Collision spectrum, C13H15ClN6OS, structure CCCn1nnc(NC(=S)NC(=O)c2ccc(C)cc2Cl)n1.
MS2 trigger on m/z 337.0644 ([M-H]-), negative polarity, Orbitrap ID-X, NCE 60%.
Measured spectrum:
strong (>30%): 41.9980 [CNO-] 193.0163
medium (5-30%): 57.9751 [CNS-] 66.0091 [C2N3-] 123.0669
weak (<5%): 157.0400
